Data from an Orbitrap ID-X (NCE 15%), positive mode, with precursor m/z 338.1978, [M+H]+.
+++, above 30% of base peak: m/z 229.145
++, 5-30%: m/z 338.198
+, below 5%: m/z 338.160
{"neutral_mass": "337.1903", "formula": "C19H23N5O", "smiles": "Cc1cccc(OCC2CCCN(c3nc4cccnc4n3C)C2)n1"}
